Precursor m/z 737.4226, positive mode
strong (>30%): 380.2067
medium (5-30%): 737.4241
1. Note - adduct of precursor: [2M+Na]+
2. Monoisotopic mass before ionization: 357.2165
3. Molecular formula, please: C19H27N5O2
4. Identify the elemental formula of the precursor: C38H54N10NaO4+
5. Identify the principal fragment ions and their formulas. 380.2067 C19H27N5NaO2+
6. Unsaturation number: 9
7. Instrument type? Bruker timsTOF Pro 2
8. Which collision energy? 20 eV
9. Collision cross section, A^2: 281.0
